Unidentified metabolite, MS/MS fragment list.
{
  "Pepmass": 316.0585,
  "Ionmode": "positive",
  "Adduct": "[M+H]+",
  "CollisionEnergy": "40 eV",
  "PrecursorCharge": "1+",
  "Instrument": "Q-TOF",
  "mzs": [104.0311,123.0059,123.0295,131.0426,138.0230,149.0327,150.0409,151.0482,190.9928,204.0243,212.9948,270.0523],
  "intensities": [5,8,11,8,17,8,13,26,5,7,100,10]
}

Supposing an [M+H]+ ion, M works out to 316.0585 - 1.0073 = 315.0512 Da.
How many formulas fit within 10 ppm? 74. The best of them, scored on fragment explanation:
C8H10F4N5O2P +1.3 ppm, 100%
C7H6F5N7O2 +2.9 ppm, 100%
C9H12F3N3O4S +3.7 ppm, 100%
No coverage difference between C9H12F3N3O4S and C7H6F5N7O2 was observed; formula = C9H12F3N3O4S (+3.7 ppm, RDBE 4).
So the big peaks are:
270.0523 C8H11F3N3O2S+, loss of formic acid (or H2O + CO) (CH2O2)
212.9948 C5H4F3N2O2S+, loss of C4H9NO2
204.0243 C6H7FN3O2S+, loss of C3H6F2O2
151.0482 C5H6F3N2+, loss of C4H7NO4S
149.0327 C5H4F3N2+, loss of C4H9NO4S
138.0230 C3H8NO3S+, loss of C6H5F3N2O
Annotated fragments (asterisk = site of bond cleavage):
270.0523 *C(C)N(C)S(=O)(=O)c1c(C(F)(F)F)cnn1C
212.9948 *S(=O)(=O)c1c(C(F)(F)F)cnn1C
151.0482 *c1c(C(F)(F)F)cnn1C
149.0327 *c1c(C(F)(F)F)cnn1C
Result: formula C9H12F3N3O4S, SMILES FC(F)(F)c1cnn(C)c1S(=O)(=O)N(C)C(C)C(=O)O
